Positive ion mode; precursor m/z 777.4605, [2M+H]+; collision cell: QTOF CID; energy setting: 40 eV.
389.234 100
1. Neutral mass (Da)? 388.2263
2. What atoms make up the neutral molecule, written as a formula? C24H28N4O
3. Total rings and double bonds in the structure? 13
